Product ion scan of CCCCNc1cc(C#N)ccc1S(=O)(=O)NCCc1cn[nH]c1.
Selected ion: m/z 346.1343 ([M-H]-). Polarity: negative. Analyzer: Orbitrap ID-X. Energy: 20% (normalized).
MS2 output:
188.1186  0.023; 252.0805  0.172; 346.1335  1.000
